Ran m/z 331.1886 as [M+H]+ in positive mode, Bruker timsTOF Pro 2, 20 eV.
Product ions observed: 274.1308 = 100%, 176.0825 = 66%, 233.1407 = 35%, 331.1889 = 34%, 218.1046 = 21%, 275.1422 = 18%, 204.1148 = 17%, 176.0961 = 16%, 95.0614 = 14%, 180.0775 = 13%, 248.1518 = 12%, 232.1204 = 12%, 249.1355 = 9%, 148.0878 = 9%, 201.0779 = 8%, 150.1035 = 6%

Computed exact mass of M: 330.1804. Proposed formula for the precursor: C16H23N6O2+. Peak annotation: 274.1308 C13H16N5O2+, 233.1407 C12H17N4O+, 176.0825 C9H10N3O+. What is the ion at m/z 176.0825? C9H10N3O+. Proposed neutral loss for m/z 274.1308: C3H7N. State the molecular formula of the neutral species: C16H22N6O2. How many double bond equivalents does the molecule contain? 9. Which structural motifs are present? lactam; secondary amine; pyrazole. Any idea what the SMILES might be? CCc1nc(CNC2CC(=O)N(C3CC3)C2c2ccnn2C)no1.
